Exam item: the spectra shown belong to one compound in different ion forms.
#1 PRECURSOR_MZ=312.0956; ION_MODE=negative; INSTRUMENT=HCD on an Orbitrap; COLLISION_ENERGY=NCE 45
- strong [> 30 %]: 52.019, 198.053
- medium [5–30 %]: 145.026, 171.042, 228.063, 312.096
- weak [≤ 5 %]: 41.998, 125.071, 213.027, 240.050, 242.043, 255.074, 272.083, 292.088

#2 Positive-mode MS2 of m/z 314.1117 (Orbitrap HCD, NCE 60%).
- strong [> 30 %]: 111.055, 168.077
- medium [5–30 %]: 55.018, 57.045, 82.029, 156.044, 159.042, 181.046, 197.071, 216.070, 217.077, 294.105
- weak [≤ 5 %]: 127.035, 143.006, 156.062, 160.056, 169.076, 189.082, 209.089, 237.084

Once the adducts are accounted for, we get 313.1029 from 312.0956 as [M-H]-; 313.1044 from 314.1117 as [M+H]+.
Best-fit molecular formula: C14H14F3N3O2. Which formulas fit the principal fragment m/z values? from the [M-H]- precursor, 272.083 C14H11FN3O2-; 145.026 C7H4F3-. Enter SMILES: C(F)(F)(F)c1cccc(CNc2cc(=O)n(C)c(=O)n2C)c1.
